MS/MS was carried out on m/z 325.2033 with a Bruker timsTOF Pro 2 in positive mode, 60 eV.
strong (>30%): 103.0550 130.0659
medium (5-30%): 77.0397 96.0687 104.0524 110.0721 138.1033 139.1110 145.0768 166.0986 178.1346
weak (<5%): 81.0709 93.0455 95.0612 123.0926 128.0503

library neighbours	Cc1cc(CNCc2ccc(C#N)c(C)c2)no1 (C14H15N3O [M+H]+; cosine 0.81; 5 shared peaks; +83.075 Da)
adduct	[M+H]+
neutral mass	324.1950
candidate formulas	C16H33FOS2 (+1.0 ppm), C11H26ClFN8 (+2.2 ppm), C19H24N4O (+3.1 ppm), C14H24F4N4 (+7.1 ppm); 23 CHNOPSFCl formulas within 10 ppm
formula	C19H24N4O
diagnostic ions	77.0397 = phenyl
smiles	CCc1nnc(CC2CCC(NCc3ccc(C#N)c(C)c3)C2)o1
